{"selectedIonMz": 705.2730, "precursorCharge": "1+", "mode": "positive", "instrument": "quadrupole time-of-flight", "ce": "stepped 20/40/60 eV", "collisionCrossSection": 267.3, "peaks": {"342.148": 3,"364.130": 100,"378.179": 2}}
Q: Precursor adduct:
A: [2M+Na]+
Q: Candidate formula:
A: C15H23N3O4S
Q: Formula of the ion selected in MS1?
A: C30H46N6NaO8S2+
